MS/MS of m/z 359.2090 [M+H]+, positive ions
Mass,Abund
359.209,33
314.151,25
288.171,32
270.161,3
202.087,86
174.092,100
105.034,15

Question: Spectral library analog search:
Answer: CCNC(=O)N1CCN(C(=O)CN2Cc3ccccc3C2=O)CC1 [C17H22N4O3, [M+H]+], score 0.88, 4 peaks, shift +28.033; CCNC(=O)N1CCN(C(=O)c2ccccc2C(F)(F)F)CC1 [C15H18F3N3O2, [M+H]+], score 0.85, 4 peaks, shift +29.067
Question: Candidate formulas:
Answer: C14H29F3N4OS (+0.9 ppm), C13H28F2N4O5 (-2.9 ppm), C19H26N4O3 (+3.4 ppm), C12H31FN6OS2 (+9.1 ppm); 43 CHNOPSFCl formulas within 10 ppm
Question: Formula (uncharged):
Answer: C19H26N4O3
Question: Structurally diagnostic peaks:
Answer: 105.034 = benzoyl
Question: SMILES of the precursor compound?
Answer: CCNC(=O)N1CCC(NC(=O)C2CCCN2C(=O)c2ccccc2)C1
Question: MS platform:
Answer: Bruker timsTOF Pro 2
Question: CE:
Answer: 20 eV
Question: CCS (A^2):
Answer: 250.1
